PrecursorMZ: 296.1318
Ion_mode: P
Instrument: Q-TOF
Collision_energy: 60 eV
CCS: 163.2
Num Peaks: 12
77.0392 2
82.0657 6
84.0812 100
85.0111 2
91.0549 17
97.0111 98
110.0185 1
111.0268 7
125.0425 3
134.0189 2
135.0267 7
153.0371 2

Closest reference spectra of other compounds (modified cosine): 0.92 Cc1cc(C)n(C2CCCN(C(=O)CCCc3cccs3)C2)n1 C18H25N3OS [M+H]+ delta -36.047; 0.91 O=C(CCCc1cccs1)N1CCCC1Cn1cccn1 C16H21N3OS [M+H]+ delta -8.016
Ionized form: [M+H]+
Which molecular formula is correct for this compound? C15H21NO3S
Can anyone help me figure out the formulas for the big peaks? 135.0267 C8H7S+; 97.0111 C5H5S+; 84.0812 C5H10N+
Give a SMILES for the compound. COC(=O)C1(C)CCCN1C(=O)CCCc1cccs1
